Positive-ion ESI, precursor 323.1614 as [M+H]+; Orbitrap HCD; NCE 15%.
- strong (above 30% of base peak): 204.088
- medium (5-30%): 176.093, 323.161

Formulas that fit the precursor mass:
C9H19F5N6O (+0.2 ppm), C17H18N6O (-0.3 ppm), C16H22N2O5 (+3.9 ppm); 20 CHNOPSFCl formulas within 5 ppm
Formula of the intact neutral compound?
C17H18N6O
Annotate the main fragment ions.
204.088 C9H10N5O+, 176.093 C8H10N5+
Sum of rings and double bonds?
12
Substance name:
1-(2,3-dihydro-1H-indol-1-yl)-2-[(9-ethyl-9H-purin-6-yl)amino]ethan-1-one
Compound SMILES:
CCn1cnc2c(NCC(=O)N3CCc4ccccc43)ncnc21
